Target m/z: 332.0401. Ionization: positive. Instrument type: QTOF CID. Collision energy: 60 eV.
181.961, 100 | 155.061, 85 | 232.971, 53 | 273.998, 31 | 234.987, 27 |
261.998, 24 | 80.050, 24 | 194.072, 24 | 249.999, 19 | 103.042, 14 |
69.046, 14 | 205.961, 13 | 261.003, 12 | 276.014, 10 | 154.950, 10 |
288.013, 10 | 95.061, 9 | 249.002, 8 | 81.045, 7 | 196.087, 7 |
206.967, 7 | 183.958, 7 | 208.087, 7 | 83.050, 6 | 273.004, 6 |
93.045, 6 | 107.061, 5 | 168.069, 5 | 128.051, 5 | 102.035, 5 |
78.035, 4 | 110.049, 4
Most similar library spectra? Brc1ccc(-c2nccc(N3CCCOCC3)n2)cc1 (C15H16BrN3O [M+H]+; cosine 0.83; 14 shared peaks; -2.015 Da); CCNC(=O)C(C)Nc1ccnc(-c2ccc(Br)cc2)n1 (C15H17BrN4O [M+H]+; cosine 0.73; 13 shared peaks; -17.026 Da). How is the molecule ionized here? [M+H]+. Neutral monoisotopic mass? 331.0320. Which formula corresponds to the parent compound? C15H14BrN3O. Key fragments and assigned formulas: 273.998 C12H9BrN3+, 232.971 C10H6BrN2+, 155.061 C10H7N2+. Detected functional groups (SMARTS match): benzene ring; morpholine; pyrimidine; aryl bromide. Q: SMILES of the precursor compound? Brc1ccc(-c2nccc(N3C4COCC3C4)n2)cc1.
